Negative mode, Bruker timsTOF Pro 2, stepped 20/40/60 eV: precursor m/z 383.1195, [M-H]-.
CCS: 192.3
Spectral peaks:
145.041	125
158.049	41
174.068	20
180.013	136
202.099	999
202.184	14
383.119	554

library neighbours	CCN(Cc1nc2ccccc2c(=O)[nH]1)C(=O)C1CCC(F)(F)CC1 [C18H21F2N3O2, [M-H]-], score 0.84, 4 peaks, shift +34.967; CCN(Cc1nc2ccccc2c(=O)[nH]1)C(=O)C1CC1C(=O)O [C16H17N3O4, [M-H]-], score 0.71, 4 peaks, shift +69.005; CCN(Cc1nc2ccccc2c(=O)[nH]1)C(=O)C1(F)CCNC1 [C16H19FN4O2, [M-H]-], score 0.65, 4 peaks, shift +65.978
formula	C19H20N4O3S
fragments	202.099 C11H12N3O-; 180.013 C8H6NO2S-; 158.049 C9H6N2O-; 145.041 C8H5N2O-
smiles	CCN(Cc1nc2ccccc2c(=O)[nH]1)C(=O)CNC(=O)c1ccc(C)s1
